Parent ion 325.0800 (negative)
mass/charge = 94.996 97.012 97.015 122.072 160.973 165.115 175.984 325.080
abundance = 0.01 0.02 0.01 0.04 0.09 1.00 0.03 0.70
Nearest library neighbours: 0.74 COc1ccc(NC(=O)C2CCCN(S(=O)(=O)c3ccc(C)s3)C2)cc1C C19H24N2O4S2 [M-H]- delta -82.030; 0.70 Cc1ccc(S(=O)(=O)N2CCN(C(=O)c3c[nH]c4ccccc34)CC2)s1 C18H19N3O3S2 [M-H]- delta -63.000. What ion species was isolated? [M-H]-. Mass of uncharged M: 326.0871. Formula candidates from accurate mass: C19H16FO2P (+0.3 ppm), C9H15FN4O8 (-0.4 ppm), C13H18N4O2S2 (+0.5 ppm); 80 CHNOPSFCl formulas within 10 ppm. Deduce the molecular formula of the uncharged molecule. C13H18N4O2S2. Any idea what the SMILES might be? O=S(=O)(c1ccc(C)s1)N1CCN(C)C(c2ncc[nH]2)C1. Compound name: 2-(1H-imidazol-2-yl)-1-methyl-4-[(5-methylthiophen-2-yl)sulfonyl]piperazine. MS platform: Bruker timsTOF Pro 2. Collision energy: 20 eV. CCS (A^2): 171.7.
